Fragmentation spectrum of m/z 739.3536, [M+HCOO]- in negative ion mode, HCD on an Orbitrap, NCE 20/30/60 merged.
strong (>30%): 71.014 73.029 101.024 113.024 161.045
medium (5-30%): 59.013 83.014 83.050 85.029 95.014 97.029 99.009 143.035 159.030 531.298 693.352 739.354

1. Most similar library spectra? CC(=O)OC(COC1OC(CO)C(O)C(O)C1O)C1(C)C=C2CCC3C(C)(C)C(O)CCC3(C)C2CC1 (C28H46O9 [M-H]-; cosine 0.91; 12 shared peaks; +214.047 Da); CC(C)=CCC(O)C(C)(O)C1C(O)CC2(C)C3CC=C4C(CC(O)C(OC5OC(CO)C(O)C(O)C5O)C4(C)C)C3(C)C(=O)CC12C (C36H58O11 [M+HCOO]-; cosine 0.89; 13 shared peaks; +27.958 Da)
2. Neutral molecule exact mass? 694.3564
3. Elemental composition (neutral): C36H54O13
4. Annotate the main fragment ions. 161.045 C6H9O5-, 101.024 C4H5O3-, 71.014 C3H3O2-
5. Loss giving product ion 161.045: C31H46O10
6. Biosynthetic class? Terpenoids / Steroids / Cardenolides
7. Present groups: lactone, aldehyde, alcohol, methoxy, glycoside, steroid-type tetracycle
8. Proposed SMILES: COC1CC(OC2CCC3(C=O)C(CCC4C3CCC3(C)C(C5=CC(=O)OC5)CCC43O)C2)OC(C)C1OC1OC(CO)C(O)C(O)C1O
9. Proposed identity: Boivinide c
10. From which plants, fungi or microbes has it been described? Strophanthus boivinii
